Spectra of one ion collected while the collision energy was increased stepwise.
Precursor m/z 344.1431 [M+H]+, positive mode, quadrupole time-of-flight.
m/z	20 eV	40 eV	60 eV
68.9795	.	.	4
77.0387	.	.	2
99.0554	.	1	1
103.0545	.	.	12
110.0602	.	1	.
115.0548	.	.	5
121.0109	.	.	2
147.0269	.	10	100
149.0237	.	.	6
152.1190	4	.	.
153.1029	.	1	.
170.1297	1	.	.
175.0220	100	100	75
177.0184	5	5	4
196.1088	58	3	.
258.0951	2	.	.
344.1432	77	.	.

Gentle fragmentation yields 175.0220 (C10H7OS+) as the main ion, while stronger fragmentation makes 147.0269 (C9H7S+) the main ion.
Give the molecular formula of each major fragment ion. 196.1088 C9H14N3O2+; 175.0220 C10H7OS+; 147.0269 C9H7S+
What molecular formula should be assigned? C18H21N3O2S
Can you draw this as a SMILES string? Cc1c(C(=O)N2CCCC(N3CCNC3=O)C2)sc2ccccc12
